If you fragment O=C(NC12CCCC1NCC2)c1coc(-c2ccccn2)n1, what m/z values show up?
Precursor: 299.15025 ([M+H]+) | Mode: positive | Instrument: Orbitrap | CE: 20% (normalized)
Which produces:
299.15029[100] / 282.12384[9] / 190.06099[7] / 110.09632[17]
